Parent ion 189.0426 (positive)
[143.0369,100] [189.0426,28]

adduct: [M+H]+
formula: C7H9ClN2O2
precursor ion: C7H10ClN2O2+
groups: carboxylic acid, pyrazole, aryl chloride
smiles: Cc1c(Cl)cnn1C(C)C(=O)O
name: 2-(4-chloro-5-methyl-1H-pyrazol-1-yl)propanoic acid
instrument: Orbitrap ID-X
collision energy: NCE 20
